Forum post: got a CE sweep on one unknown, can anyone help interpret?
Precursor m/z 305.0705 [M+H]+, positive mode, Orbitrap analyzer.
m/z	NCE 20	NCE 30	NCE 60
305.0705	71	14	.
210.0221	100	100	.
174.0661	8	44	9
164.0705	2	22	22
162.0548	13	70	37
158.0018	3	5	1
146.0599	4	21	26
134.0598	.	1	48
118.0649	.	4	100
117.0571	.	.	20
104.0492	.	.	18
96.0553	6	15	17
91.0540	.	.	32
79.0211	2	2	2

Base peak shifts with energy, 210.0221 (C9H8NO3S+) first, then 118.0649 (C8H8N+) at the top of the ramp.
FORMULA: C13H12N4O3S
SMILES: c1ccnnc1NS(=O)(=O)c1ccc2c(c1)CCC(=O)N2
